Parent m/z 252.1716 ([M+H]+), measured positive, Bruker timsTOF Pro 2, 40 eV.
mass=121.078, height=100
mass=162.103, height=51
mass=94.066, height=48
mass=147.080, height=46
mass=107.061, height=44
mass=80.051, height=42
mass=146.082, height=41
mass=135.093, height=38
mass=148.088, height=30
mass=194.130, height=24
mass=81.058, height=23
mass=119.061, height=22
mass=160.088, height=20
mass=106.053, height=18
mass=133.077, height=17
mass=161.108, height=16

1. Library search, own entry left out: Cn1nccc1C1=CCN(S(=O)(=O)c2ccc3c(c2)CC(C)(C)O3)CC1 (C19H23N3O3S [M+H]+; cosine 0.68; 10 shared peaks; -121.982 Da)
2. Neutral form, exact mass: 251.1634
3. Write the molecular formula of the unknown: C13H21N3O2
4. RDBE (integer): 5
5. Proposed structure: C(C(C)O)N(c1cc(C)nc(COC)n1)C1CC1
